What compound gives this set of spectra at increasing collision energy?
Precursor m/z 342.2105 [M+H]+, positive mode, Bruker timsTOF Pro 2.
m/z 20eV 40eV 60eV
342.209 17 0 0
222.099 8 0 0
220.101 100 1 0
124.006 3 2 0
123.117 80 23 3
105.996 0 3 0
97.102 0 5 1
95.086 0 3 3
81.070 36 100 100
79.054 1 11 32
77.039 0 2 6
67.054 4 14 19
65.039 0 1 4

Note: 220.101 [C9H18NO3S+] is the top peak at low CE, replaced by 81.070 [C6H9+] once the energy is high.
- Identify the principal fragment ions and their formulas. 220.101 C9H18NO3S+, 123.117 C9H15+, 81.070 C6H9+, 79.054 C6H7+, 67.054 C5H7+
- MolecularFormula: C18H31NO3S
- Identify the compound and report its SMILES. CC(NC(=O)CS(=O)(=O)CC1CCCCC1)C1CC2CCC1C2
- Compound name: N-(1-{bicyclo[2.2.1]heptan-2-yl}ethyl)-2-cyclohexylmethanesulfonylacetamide
